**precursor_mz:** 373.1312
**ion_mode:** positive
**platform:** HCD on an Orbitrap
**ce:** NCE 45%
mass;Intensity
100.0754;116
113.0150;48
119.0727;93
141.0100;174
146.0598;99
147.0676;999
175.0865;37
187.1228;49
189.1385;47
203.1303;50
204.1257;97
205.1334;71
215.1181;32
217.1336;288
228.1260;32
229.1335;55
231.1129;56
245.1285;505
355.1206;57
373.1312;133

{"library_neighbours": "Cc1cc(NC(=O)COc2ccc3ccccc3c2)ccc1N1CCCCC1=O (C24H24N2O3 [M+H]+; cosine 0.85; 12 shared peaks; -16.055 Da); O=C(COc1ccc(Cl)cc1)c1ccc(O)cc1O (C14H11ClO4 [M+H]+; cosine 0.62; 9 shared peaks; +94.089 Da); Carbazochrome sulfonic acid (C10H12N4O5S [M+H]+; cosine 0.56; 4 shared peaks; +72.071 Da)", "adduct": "[M+H]+", "formula": "C20H21ClN2O3", "precursor_ion": "C20H22ClN2O3+", "fragments": "245.1285 C14H17N2O2+, 217.1336 C13H17N2O+, 205.1334 C12H17N2O+, 204.1257 C12H16N2O+, 146.0598 C9H8NO+, 141.0100 C7H6ClO+, 119.0727 C8H9N+, 100.0754 C5H10NO+", "smiles": "Cc1ccc(NC(=O)COc2ccc(Cl)cc2)cc1N1CCCCC1=O"}
